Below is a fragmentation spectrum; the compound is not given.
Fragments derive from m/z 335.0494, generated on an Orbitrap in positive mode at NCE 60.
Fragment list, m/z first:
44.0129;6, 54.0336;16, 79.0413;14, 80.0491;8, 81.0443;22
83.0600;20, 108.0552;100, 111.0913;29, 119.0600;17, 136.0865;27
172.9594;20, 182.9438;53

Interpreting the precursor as [M+H]+ gives M = 335.0494 - 1.0073, i.e. 334.0421 Da.
Allowing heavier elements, C14H15BrN4O fits at -2.4 ppm (RDBE 9).
Given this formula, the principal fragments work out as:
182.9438 C7H4BrO+, loss of C7H12N4
136.0865 C7H10N3+, loss of C7H6BrNO
119.0600 C7H7N2+, loss of C7H9BrN2O
111.0913 C6H11N2+, loss of C8H5BrN2O
108.0552 C5H6N3+, loss of C9H10BrNO
83.0600 C4H7N2+, loss of C10H9BrN2O
81.0443 C4H5N2+, loss of C10H11BrN2O
Fragments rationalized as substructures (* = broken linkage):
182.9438 *C(=O)c1cccc(Br)c1
136.0865 *N=Cc1cnn(CC)c1C
111.0913 *c1cnn(CC)c1C
108.0552 *N=Cc1cnn(*)c1C
Our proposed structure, N(N=Cc1cnn(CC)c1C)C(=O)c1cccc(Br)c1, matches the formula C14H15BrN4O.
